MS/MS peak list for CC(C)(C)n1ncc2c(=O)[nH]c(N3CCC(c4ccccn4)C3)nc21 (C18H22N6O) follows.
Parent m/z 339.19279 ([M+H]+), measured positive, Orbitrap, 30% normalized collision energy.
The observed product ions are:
INTENSE [30-100%]: 283.13043 [C14H15N6O+] 132.08032 [C9H10N+]. MODERATE [5-30%]: 339.19259 [C18H23N6O+] 120.08035 [C8H10N+]. FAINT [0-5%]: 190.12248 216.12392 [C11H14N5+] 253.11986 [C13H13N6+] 164.05634 [C6H6N5O+].
